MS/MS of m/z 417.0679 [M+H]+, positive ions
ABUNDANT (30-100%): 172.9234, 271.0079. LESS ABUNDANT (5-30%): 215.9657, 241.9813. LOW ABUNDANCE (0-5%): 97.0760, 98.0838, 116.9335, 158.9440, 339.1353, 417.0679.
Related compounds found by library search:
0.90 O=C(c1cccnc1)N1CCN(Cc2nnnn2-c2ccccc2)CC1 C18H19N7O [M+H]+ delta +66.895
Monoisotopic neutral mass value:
416.0596
Which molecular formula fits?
C17H17BrN6O2
Candidate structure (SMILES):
O=C(c1ccc(Br)o1)N1CCN(Cc2nnnn2-c2ccccc2)CC1
Instrument:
Orbitrap ID-X
Collision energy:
NCE 15/20/60 merged
